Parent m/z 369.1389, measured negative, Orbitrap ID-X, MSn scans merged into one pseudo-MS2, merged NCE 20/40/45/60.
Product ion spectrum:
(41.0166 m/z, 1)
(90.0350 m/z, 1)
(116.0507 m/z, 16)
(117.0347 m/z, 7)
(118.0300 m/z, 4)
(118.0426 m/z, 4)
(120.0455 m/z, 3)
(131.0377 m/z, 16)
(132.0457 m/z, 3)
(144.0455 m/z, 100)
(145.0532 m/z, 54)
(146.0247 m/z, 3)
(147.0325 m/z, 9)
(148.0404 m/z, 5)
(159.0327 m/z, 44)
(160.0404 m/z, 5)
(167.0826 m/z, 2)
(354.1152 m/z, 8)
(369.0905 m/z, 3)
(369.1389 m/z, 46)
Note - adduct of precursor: [M-H]-
State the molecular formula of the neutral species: C19H22N4O2S
Propose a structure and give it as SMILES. COc1ccc2[nH]cc(CC(=O)NC3CCN(c4nccs4)CC3)c2c1
